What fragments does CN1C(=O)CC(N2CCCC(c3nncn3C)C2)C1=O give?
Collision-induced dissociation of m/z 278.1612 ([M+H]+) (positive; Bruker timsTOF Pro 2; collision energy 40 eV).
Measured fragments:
strong (>30%): 138.1030 [C7H12N3+] 155.0819 [C7H11N2O2+]
medium (5-30%): 97.0637 [C6H9O+] 98.0716 [C4H8N3+] 110.0716 [C5H8N3+] 112.0398 [C5H6NO2+] 113.0713 [C5H9N2O+] 136.0805 150.1029 [C8H12N3+] 167.1295 [C8H15N4+]
weak (<5%): 84.0448 [C4H6NO+] 219.1244 [C11H15N4O+]
